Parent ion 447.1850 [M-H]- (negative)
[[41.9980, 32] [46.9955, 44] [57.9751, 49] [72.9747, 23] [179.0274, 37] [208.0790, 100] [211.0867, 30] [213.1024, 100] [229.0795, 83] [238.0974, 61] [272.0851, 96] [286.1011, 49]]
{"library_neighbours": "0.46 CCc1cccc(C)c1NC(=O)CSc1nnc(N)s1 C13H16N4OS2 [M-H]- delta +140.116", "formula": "C25H28N4O2S", "groups": "amide, thioether, benzene ring, pyridine, pyrimidine", "smiles": "Cc1cc(C)c(NC(=O)CSc2nc(=O)n(Cc3ccncc3)c3c2CCCC3)c(C)c1", "instrument": "Orbitrap ID-X", "collision_energy": "NCE 45%"}
